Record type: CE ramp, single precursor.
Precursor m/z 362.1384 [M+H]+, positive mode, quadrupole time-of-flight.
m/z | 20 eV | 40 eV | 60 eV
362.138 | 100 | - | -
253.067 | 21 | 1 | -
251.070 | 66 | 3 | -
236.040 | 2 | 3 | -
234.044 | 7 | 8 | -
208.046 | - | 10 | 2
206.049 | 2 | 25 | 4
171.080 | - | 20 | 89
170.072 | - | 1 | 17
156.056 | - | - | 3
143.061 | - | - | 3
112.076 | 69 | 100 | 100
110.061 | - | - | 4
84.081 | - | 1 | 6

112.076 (C6H10NO+) becomes the base peak at high energy, while 362.138 (C17H21ClN5O2+) holds that role at low energy.
fragments	251.070 C11H12ClN4O+, 206.049 C10H9ClN3+, 112.076 C6H10NO+
formula	C17H20ClN5O2
smiles	Cc1cc(C)n(-c2ccc(Cl)c(C(=O)NC3CCN(C)C(=O)C3)n2)n1
